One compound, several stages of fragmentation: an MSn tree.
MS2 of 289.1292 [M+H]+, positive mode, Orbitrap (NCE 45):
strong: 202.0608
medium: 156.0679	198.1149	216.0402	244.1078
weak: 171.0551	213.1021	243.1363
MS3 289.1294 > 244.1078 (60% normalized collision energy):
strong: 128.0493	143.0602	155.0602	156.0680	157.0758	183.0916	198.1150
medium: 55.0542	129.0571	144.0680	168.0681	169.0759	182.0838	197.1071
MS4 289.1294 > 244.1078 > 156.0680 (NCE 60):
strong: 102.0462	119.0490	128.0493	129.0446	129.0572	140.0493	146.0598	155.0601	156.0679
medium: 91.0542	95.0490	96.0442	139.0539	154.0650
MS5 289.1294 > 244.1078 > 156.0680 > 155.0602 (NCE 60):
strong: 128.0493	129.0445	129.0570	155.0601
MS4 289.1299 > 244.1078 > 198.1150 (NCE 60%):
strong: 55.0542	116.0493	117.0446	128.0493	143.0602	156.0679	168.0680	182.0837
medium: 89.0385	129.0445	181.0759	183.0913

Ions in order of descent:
C14H17N4O3+ -(CH3NO)-> C13H14N3O2+ -(C3H6NO2)-> C10H8N2+ -(H)-> C10H7N2+
C14H17N4O3+ -(CH3NO)-> C13H14N3O2+ -(NO2)-> C13H14N2+
Deduce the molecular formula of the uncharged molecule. C14H16N4O3. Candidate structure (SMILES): CC(C)(CNc1ccnc2c([N+](=O)[O-])cccc12)C(N)=O.
